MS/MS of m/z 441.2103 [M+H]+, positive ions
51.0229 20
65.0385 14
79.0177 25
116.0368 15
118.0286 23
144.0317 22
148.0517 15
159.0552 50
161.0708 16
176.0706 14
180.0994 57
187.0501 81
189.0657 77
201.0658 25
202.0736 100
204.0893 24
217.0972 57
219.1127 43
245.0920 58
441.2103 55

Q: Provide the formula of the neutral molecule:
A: C21H27F3N4O3
Q: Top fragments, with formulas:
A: 245.0920 C13H13N2O3+, 202.0736 C11H10N2O2+, 180.0994 C8H13F3N+
Q: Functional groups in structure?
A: amide, methoxy, tertiary amine, benzene ring, piperidine, pyrazole, trifluoromethyl
Q: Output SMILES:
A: COc1ccc(OC)c(-c2cc(C(=O)NCC3CCN(CC(F)(F)F)CC3)n(C)n2)c1
Q: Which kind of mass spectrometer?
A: Orbitrap ID-X, MSn scans merged into one pseudo-MS2
Q: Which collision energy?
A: merged NCE 20/40/45/60
